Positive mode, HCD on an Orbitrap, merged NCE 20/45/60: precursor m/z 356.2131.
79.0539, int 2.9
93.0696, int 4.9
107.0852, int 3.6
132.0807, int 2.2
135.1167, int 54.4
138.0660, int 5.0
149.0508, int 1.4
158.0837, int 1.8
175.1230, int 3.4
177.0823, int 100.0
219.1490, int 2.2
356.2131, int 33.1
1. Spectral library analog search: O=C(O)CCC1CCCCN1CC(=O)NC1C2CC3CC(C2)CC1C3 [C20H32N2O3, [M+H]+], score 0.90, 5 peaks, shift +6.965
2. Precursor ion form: [M+H]+
3. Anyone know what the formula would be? C21H26FN3O
4. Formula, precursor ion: C21H27FN3O+
5. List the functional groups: amide, benzene ring, imidazole, aryl fluoride
6. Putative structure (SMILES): Cn1c(CCNC(=O)C23CC4CC(CC(C4)C2)C3)nc2ccc(F)cc21
